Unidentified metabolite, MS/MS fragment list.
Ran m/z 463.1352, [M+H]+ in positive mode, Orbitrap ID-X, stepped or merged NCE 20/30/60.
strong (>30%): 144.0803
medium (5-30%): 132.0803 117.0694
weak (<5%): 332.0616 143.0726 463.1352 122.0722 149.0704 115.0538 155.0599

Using [M+H]+, the arithmetic 463.1352 - 1.0073 gives 462.1279 Da for M.
Searched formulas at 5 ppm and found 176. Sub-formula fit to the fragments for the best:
C31H15FN4 -0.3 ppm, 98%
C22H26N2O5S2 -0.8 ppm, 100%
C18H22F4N6S2 -0.9 ppm, 98%
Assigning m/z 122.0722 as C8H10O+ works for C22H26N2O5S2; the same peak has no subformula in C31H15FN4.
The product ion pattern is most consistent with C22H26N2O5S2 (mass error -0.8 ppm, RDBE 11).
Product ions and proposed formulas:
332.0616 C13H18NO5S2+, loss of C9H9N
144.0803 C10H10N+, loss of C12H17NO5S2
143.0726 C10H9N+, loss of C12H18NO5S2
132.0803 C9H10N+, loss of C13H17NO5S2
Verdict: c1(CCNC2CS(=O)(=O)CC2S(=O)(=O)c2ccc(OC)c(C)c2)c[nH]c2ccccc12 (formula C22H26N2O5S2).
